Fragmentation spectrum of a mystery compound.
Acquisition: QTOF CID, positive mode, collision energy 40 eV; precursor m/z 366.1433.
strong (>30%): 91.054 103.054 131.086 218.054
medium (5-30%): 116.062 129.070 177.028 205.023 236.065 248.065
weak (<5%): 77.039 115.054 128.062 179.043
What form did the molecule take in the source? [M+H]+. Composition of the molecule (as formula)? C18H18F3N3O2. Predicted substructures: amide, benzene ring, trifluoromethyl. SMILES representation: C1CC1(CN(C)C(=O)c1ccc(OCC(F)(F)F)nn1)c1ccccc1.
